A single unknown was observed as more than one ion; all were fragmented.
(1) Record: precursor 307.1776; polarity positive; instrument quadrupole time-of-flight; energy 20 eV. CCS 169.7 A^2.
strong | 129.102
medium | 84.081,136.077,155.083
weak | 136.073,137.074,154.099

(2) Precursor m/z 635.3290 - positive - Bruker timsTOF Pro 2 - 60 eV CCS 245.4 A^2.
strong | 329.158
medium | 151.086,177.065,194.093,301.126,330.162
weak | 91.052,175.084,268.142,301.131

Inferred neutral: 306.1703 from 307.1776 as [M+H]+, 306.1699 from 635.3290 as [2M+Na]+
Formula	C15H22N4O3
Fragments	from the [M+H]+ precursor, 155.083 C7H11N2O2+, 136.077 C8H10NO+, 129.102 C6H13N2O+, 84.081 C5H10N+
Smiles	CCOc1ncccc1CNC(=O)NC1CCCCNC1=O
